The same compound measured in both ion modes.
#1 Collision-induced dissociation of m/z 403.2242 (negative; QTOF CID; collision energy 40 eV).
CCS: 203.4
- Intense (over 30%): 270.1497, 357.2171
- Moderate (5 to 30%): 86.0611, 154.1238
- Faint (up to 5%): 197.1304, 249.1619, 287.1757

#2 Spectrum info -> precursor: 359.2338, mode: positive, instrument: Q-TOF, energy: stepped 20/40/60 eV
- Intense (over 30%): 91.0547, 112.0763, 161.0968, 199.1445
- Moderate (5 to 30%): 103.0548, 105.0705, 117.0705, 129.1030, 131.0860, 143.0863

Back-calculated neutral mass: 358.2260 from 403.2242 as [M+HCOO]-, 358.2265 from 359.2338 as [M+H]+.
Give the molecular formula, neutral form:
C21H30N2O3
Give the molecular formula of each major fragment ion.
from the [M+H]+ precursor, 199.1445 C10H19N2O2+; 161.0968 C11H13O+; 131.0860 C10H11+; 112.0763 C6H10NO+; 91.0547 C7H7+
Structure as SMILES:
CC(C)C(=O)N1CCC(C(=O)NC2(c3ccccc3)CCOCC2)CC1
